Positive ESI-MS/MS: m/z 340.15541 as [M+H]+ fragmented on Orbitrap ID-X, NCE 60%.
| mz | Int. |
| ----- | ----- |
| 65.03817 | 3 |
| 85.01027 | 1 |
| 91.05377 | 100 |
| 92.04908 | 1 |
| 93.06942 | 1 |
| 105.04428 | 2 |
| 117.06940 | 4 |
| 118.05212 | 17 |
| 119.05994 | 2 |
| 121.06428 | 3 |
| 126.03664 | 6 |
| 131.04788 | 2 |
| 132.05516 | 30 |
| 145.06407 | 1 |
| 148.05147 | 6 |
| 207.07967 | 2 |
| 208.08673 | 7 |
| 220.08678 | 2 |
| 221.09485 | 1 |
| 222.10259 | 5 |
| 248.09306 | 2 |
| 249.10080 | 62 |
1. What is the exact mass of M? 339.1484
2. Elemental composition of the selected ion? C21H18N5+
3. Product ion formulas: 249.10080 C14H11N5+, 91.05377 C7H7+
4. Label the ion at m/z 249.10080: C14H11N5+
5. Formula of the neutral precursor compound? C21H17N5
6. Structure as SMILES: c1ccc(Cn2c3ccccc3n3c(Nc4ccccc4)nnc23)cc1
